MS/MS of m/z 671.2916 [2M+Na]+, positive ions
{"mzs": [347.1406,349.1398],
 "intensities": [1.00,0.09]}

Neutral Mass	324.1508
Formula	C16H24N2O3S
Instrument	Bruker timsTOF Pro 2
Collision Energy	20/40/60 eV combined
Ccs	248.7
